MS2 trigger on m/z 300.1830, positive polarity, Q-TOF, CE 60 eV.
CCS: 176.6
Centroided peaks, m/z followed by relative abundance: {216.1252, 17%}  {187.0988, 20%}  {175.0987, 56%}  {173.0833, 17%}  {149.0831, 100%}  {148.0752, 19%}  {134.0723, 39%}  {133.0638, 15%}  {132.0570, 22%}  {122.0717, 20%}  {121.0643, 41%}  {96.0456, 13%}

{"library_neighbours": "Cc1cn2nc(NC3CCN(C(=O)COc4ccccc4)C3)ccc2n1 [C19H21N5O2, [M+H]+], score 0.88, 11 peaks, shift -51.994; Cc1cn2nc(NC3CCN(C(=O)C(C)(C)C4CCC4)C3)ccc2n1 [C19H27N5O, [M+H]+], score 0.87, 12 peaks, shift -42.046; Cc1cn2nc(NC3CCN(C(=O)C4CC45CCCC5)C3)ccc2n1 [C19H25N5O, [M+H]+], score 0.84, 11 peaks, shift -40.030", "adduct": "[M+H]+", "formula": "C16H21N5O", "fragments": "175.0987 C9H11N4+, 149.0831 C7H9N4+, 121.0643 C8H9O+", "smiles": "n12cc(C)nc1ccc(NC1CCN(C(=O)CCC=C)C1)n2"}
